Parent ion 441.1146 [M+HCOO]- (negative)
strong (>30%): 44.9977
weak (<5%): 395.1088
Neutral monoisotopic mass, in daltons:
396.1165
Which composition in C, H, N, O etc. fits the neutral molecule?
C18H19ClF2N4O2
Peak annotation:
395.1088 C18H18ClF2N4O2-
Which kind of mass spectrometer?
Orbitrap ID-X
CE:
NCE 20%
